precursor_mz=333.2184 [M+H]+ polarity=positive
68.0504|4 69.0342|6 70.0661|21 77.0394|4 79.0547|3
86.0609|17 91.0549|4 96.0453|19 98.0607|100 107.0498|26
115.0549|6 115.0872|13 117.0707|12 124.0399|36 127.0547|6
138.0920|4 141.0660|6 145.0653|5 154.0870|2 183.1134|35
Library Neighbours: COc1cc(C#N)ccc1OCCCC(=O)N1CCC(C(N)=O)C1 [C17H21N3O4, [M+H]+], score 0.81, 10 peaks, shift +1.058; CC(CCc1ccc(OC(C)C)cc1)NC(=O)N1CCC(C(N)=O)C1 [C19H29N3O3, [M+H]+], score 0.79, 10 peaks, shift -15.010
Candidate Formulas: C17H33O4P (-1.6 ppm), C18H33ClO3 (-2.1 ppm), C19H28N2O3 (+3.4 ppm), C16H30ClFN4 (-9.6 ppm); 19 CHNOPSFCl formulas within 10 ppm
Formula: C19H28N2O3
Diagnostic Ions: 70.0661 = pyrrolinium (proline/pyrrolidine immonium)
Smiles: O=C(CCCOc1ccc(C(C)(C)C)cc1)N1CCC(C(N)=O)C1
Instrument: Bruker timsTOF Pro 2
Collision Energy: 60 eV
Ccs: 193.5
